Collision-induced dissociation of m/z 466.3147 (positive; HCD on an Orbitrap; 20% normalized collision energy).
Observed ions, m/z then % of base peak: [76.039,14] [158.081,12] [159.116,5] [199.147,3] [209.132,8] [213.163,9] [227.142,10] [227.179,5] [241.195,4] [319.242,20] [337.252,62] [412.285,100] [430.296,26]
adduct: [M+H]+
neutral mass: 465.3090
precursor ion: C26H44NO6+
fragments: 430.296 C26H40NO4+, 412.285 C26H38NO3+, 337.252 C24H33O+, 158.081 C7H12NO3+, 76.039 C2H6NO2+
neutral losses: H4O2 (two waters) to 430.296
formula: C26H43NO6
rdbe: 6
class: Bile acids, alcohols and derivatives
np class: Terpenoids > Steroids
groups: carboxylic acid, amide, alcohol, steroid-type tetracycle
smiles: CC(CCC(=O)NCC(=O)O)C1CCC2C3C(O)CC4CC(O)CCC4(C)C3CC(O)C12C
name: Glycocholic acid
